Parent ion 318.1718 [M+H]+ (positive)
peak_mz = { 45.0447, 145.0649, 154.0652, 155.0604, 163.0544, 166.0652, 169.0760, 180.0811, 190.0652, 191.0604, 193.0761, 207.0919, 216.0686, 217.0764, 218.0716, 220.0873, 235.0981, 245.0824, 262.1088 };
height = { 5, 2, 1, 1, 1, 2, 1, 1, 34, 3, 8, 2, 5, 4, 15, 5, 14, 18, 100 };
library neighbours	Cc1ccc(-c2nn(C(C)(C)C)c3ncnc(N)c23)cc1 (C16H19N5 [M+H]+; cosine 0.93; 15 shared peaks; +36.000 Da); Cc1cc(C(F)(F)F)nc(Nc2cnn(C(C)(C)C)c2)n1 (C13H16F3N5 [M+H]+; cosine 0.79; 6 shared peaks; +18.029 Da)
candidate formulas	C12H25F2NO6 (-1.5 ppm), C19H19N5 (+1.5 ppm), C15H24FNO5 (+2.1 ppm), C13H26F3NO2S (+2.8 ppm); 13 CHNOPSFCl formulas within 5 ppm
formula	C19H19N5
precursor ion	C19H20N5+
fragments	262.1088 C15H12N5+; 245.0824 C15H9N4+
rdbe	13
groups	benzene ring, pyrazole, pyrimidine
smiles	c1ccc2c(-c3nn(C(C)(C)C)c4ncnc(N)c34)cccc2c1
instrument	Orbitrap ID-X
collision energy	NCE 60%
